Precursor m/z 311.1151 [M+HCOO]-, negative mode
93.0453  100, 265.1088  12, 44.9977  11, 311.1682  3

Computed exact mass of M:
266.1168
Provide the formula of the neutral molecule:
C15H14N4O
Hydrogen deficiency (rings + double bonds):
11
Compound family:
Indoles and derivatives / N-alkylindoles
Q: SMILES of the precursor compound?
c1cc2cc(NC(=O)Nc3cccnc3)ccc2n1C
Instrument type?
Orbitrap ID-X
Which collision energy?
20% (normalized)
